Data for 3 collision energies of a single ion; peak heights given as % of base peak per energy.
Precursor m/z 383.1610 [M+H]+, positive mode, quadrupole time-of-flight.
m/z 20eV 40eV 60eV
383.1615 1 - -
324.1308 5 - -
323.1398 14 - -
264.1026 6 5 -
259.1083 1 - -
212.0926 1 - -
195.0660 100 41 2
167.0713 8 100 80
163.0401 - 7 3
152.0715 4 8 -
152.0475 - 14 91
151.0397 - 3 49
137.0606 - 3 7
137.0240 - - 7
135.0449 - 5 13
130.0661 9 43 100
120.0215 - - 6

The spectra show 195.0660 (C10H11O4+) as the strongest signal at low energy, with 130.0661 (C9H8N+) taking its place at high energy.
Fragments: 323.1398 C19H19N2O3+, 195.0660 C10H11O4+, 167.0713 C9H11O3+, 151.0397 C8H7O3+, 135.0449 C8H7O2+, 130.0661 C9H8N+
Formula: C21H22N2O5
Smiles: COC(=O)C(NC(=O)CCc1c[nH]c2ccccc12)c1ccc(OC)c(O)c1
